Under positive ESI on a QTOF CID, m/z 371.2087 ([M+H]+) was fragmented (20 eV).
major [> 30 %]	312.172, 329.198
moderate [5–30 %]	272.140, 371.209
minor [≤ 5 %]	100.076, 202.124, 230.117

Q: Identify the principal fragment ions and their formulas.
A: 329.198 C18H25N4O2+; 312.172 C18H22N3O2+; 272.140 C15H18N3O2+
Q: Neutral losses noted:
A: C2H2O (ketene) to 329.198
Q: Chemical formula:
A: C20H26N4O3
Q: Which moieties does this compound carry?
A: amide; lactam; benzene ring
Q: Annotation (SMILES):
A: CC(=O)NC(C)(C)c1noc(C2CC(=O)N(c3cccc(C(C)C)c3)C2)n1
